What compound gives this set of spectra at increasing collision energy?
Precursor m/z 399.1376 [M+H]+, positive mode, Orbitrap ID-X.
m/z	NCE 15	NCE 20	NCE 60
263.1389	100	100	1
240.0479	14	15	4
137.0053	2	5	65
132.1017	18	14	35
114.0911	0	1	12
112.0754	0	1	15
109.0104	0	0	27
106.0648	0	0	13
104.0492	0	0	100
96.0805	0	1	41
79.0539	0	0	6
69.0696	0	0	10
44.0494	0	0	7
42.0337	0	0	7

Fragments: 240.0479 C14H10NOS+; 132.1017 C6H14NO2+; 114.0911 C6H12NO+; 112.0754 C6H10NO+; 106.0648 C7H8N+; 104.0492 C7H6N+; 96.0805 C6H10N+; 69.0696 C5H9+
Formula: C21H22N2O4S
Smiles: s1c2ccccc2c(=O)n1C(C(=O)N1CC(CO)C(CO)C1)c1ccccc1
